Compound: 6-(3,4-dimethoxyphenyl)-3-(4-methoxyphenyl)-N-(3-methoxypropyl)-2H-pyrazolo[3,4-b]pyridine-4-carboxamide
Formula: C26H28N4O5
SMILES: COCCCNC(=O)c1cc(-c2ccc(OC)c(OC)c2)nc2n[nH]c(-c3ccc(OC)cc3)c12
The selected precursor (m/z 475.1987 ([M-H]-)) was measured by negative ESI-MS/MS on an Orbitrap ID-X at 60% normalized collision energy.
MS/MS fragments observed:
m/z 287.0640 intensidad 0.17 | m/z 301.0829 intensidad 0.15 | m/z 315.0723 intensidad 0.26 | m/z 329.0825 intensidad 0.14 | m/z 402.1315 intensidad 1.00 | m/z 417.1553 intensidad 0.64 | m/z 430.1269 intensidad 0.22 | m/z 444.1425 intensidad 0.16
